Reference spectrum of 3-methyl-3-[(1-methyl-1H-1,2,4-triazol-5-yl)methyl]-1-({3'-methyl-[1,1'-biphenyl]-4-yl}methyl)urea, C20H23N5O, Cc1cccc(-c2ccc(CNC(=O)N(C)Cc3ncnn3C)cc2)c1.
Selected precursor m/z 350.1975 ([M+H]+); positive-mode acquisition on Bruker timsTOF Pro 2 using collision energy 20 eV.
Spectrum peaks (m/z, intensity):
over 30% at m/z 84.055,127.098.
5 to 30% at m/z 181.101.
Ion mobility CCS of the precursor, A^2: 194.3
